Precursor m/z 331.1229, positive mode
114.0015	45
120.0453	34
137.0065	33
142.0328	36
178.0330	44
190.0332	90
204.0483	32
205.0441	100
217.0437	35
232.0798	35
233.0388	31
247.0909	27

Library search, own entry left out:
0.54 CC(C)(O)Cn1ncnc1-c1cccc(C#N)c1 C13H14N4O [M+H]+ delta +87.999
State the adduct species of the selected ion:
[M+H]+
Formulas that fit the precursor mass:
C16H24ClO3P (+1.4 ppm), C16H18N4O2S (+1.7 ppm), C23H19Cl (-5.8 ppm), C12H18N4O7 (-5.8 ppm), C13H24F2O3S2 (+6.5 ppm); 68 CHNOPSFCl formulas within 10 ppm
Empirical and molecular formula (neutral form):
C16H18N4O2S
Putative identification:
2-{4-[2-(4-propoxyphenyl)-1,3-thiazol-4-yl]-1H-1,2,3-triazol-1-yl}ethan-1-ol
Report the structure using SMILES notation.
n1c(-c2cn(CCO)nn2)csc1-c1ccc(OCCC)cc1
Instrument:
Bruker timsTOF Pro 2
Energy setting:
40 eV
Collision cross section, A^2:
184.8
